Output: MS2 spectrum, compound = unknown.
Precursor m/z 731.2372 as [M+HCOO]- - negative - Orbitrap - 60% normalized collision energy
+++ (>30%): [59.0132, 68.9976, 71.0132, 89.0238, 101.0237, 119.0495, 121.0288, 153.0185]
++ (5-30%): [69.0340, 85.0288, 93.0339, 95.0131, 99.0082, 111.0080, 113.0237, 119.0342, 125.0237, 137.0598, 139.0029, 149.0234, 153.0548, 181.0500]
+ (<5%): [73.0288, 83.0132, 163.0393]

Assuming [M+HCOO]-, what neutral mass results? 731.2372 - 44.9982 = 686.2390 Da.
Tolerance 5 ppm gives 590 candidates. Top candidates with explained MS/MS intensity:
C40H30N8O4 0.0 ppm, 100%
C30H49Cl2O11P +0.1 ppm, 100%
C27H46N2O14S2 -0.1 ppm, 100%
C35H43Cl2F3O6 +0.2 ppm, 100%
C31H42O17 -4.7 ppm, 100%
Fragment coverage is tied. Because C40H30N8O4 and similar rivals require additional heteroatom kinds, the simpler C31H42O17 is chosen (-4.7 ppm; RDBE 11).
Which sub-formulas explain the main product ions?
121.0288 C7H5O2-, loss of C25H38O17
101.0237 C4H5O3-, loss of C28H38O16
71.0132 C3H3O2-, loss of C29H40O17
68.9976 C3HO2-, loss of C29H42O17
59.0132 C2H3O2-, loss of C30H40O17; acetate or sugar cross-ring ion
This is Nuezhenide (C31H42O17): CC=C1C(OC2OC(CO)C(O)C(O)C2O)OC=C(C(=O)OC)C1CC(=O)OCC1OC(OCCc2ccc(O)cc2)C(O)C(O)C1O
Pathway, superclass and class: Terpenoids / Monoterpenoids / Secoiridoid monoterpenoids
Where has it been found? Ligustrum lucidum, Ligustrum japonicum, Syringa vulgaris, Fraxinus excelsior and 4 more
